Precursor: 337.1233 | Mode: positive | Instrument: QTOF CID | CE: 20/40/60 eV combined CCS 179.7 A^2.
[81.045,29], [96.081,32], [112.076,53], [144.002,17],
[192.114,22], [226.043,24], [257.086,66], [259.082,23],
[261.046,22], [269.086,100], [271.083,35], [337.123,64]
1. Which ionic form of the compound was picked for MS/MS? [M+H]+
2. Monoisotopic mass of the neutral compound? 336.1153
3. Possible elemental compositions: C19H19F3S (+0.2 ppm), C16H18ClFN4O (+2.1 ppm), C16H17F5O2 (+3.4 ppm), C14H22F2N2OS2 (+5.5 ppm); 75 CHNOPSFCl formulas within 10 ppm
4. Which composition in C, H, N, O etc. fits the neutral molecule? C16H18ClFN4O
5. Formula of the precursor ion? C16H19ClFN4O+
6. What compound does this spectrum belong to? N-(3-chloro-4-fluorophenyl)-1-[(1H-imidazol-2-yl)methyl]piperidine-4-carboxamide
7. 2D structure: O=C(Nc1ccc(F)c(Cl)c1)C1CCN(Cc2ncc[nH]2)CC1
